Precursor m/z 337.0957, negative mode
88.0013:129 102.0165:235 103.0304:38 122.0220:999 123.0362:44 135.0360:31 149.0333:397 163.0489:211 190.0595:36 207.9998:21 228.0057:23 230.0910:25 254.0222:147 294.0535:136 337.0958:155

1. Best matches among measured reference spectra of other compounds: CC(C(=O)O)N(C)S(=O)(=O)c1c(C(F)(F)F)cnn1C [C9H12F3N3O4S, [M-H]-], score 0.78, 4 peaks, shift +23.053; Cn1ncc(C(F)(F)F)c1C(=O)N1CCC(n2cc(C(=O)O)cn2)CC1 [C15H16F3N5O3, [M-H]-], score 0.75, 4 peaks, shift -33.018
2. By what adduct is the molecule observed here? [M-H]-
3. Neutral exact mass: 338.1024
4. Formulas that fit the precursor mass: C20H13F3N2 (-0.3 ppm), C15H19FN4S2 (-1.6 ppm), C12H17F3N4O2S (+1.6 ppm), C15H11FN8O (-3.0 ppm), C9H16ClF5N6 (-4.5 ppm); 83 CHNOPSFCl formulas within 10 ppm
5. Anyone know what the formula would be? C12H17F3N4O2S
6. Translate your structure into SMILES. Cn1ncc(C(F)(F)F)c1S(=O)(=O)NC1CC(N)C12CCC2
7. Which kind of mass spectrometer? Bruker timsTOF Pro 2
8. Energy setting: 40 eV
9. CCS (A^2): 166.0
